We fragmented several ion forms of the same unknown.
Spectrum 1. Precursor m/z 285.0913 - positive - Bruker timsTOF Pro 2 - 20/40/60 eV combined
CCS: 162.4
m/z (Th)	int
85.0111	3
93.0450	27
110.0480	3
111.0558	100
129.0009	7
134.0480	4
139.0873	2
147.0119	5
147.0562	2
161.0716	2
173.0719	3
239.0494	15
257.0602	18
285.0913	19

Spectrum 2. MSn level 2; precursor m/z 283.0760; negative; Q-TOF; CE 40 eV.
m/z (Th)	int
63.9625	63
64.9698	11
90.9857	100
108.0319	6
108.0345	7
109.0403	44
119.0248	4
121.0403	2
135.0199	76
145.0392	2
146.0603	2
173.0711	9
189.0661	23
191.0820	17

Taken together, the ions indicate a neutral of 284.0840 from 285.0913 as [M+H]+, 284.0833 from 283.0760 as [M-H]-.
Q: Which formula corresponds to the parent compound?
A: C12H16N2O4S
Q: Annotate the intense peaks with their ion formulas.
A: from the [M-H]- precursor, 189.0661 C10H9N2O2-; 135.0199 C6H3N2O2-; 109.0403 C5H5N2O-; 90.9857 C2H3O2S-; 63.9625 O2S-
Q: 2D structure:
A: CCOc1ncccc1NC(=O)C1CCS(=O)(=O)C1
